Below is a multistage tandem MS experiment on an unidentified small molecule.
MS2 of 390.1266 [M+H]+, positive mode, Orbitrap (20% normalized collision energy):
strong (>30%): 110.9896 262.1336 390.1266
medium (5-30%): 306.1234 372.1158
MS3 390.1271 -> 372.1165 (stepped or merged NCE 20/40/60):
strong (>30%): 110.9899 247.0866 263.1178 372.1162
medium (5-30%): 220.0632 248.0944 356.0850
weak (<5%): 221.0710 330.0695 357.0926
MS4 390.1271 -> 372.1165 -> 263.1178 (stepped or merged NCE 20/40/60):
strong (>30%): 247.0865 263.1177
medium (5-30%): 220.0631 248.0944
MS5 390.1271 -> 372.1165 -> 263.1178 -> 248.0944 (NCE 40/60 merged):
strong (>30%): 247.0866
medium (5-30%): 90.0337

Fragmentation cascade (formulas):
C22H20N3O2S+ -(H2O)-> C22H18N3OS+ -(C5H3NS)-> C17H15N2O+ -(CH3)-> C16H12N2O+
1. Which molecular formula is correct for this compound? C22H19N3O2S
2. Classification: Anilides
3. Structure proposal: c1c(C(C)C)ccc(NC(=O)c2cccs2)c1-c1nc2ccccc2[nH]c1=O
